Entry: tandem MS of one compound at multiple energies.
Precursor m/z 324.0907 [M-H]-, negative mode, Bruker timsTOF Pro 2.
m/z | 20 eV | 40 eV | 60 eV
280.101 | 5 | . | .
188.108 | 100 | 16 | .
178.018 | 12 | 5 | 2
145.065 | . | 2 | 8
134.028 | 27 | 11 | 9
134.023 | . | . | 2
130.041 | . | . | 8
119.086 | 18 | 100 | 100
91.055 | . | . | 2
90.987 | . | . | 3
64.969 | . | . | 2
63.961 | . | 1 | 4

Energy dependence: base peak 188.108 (C12H14NO-) at low CE -> 119.086 (C9H11-) at high CE.
List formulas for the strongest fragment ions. 188.108 C12H14NO-, 178.018 C5H8NO4S-, 134.028 C4H8NO2S-, 119.086 C9H11-. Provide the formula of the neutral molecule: C15H19NO5S. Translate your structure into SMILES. C1CN(C(=O)Cc2ccccc2CC)C(C(=O)O)CS1(=O)=O.
